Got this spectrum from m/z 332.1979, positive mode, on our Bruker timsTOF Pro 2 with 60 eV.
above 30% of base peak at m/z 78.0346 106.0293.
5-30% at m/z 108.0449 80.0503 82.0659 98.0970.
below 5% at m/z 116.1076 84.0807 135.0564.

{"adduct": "[M+H]+", "neutral_mass": "331.1896", "candidate_formulas": "C17H30ClNO3 (-2.4 ppm), C18H25N3O3 (+3.1 ppm), C13H26ClN7O (+5.7 ppm); 24 CHNOPSFCl formulas within 10 ppm", "formula": "C18H25N3O3", "rdbe": "8", "smiles": "CC1CN(C(=O)C2CCN(C(=O)c3cccnc3)CC2)CC(C)O1"}
